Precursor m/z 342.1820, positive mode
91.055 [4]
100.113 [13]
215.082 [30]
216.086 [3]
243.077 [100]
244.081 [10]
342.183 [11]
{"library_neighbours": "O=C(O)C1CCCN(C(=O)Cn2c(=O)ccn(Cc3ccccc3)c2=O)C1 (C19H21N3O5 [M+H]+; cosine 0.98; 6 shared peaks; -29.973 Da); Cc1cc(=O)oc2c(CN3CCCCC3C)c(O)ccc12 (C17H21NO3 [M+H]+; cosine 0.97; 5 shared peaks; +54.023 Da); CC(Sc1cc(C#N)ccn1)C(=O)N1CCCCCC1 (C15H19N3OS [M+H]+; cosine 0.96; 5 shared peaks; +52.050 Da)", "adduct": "[M+H]+", "neutral_mass": "341.1739", "candidate_formulas": "C19H23N3O3 (+2.3 ppm), C17H25F2N3S (+2.9 ppm), C11H28ClN7OS (-5.1 ppm), C16H27N3O3S (-7.6 ppm), C16H24F5NO (-9.0 ppm); 41 CHNOPSFCl formulas within 10 ppm", "formula": "C19H23N3O3", "fragments": "243.077 C13H11N2O3+; 215.082 C12H11N2O2+; 100.113 C6H14N+; 91.055 C7H7+", "rdbe": "10", "name": "1-benzyl-3-[2-(4-methylpiperidin-1-yl)-2-oxoethyl]-1,2,3,4-tetrahydropyrimidine-2,4-dione", "smiles": "C(c1ccccc1)n1ccc(=O)n(CC(=O)N2CCC(C)CC2)c1=O", "instrument": "Bruker timsTOF Pro 2", "collision_energy": "20 eV", "ccs": "181.2"}
